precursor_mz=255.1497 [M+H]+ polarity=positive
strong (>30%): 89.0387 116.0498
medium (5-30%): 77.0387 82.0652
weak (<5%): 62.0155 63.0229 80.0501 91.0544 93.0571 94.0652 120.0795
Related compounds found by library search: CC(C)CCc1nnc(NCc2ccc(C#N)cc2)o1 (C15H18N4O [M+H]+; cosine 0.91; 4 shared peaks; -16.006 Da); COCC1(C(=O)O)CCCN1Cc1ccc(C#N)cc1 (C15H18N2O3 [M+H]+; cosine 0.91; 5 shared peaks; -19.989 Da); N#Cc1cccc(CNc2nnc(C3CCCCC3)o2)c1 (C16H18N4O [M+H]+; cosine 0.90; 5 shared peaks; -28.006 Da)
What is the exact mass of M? 254.1419
Possible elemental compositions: C16H18N2O (+2.0 ppm), C6H19FN8S (-5.2 ppm), C15H23ClO (-5.2 ppm), C9H15FN8 (+8.1 ppm), C12H24ClFO2 (-9.7 ppm); 13 CHNOPSFCl formulas within 10 ppm
Q: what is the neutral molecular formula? C16H18N2O
Structure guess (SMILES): N#Cc1ccc(CN2CC3C4CCC(O4)C3C2)cc1
Which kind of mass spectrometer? Bruker timsTOF Pro 2
Which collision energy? 60 eV
Collision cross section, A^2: 163.2
